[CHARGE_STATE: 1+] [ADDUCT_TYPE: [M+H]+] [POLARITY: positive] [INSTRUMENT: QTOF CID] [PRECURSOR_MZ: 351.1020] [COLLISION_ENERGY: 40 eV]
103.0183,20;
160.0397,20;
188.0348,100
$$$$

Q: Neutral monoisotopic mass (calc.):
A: 350.0936
Q: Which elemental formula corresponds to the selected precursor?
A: C16H19N2O5S+
Q: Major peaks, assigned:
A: 188.0348 C10H6NO3+, 160.0397 C9H6NO2+, 103.0183 C7H3O+
Q: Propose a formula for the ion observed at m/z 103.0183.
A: C7H3O+
Q: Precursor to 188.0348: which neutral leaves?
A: C6H13NO2S
Q: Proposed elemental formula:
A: C16H18N2O5S
Q: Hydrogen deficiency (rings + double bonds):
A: 9
Q: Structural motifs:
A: amide, imide, sulfone, benzene ring, piperidine
Q: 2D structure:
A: CN1C(=O)c2ccc(C(=O)N3CCCC(S(C)(=O)=O)C3)cc2C1=O
